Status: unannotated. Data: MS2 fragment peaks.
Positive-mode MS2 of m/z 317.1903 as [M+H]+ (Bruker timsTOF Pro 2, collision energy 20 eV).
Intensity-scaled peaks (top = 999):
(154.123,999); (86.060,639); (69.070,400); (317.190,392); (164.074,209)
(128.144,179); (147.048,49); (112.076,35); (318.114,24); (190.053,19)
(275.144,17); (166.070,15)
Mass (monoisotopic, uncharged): 316.1821. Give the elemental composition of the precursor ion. C15H29N2O3S+. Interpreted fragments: 164.074 C6H14NO2S+, 154.123 C9H16NO+, 128.144 C8H18N+, 86.060 C4H8NO+, 69.070 C5H9+. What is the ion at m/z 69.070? C5H9+. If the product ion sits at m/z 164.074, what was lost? C9H15NO. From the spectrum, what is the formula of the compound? C15H28N2O3S. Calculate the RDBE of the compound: 3. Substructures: sulfone; urea. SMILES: CC(C)N(CC1CCC1)C(=O)NCC1CCS(=O)(=O)CC1.
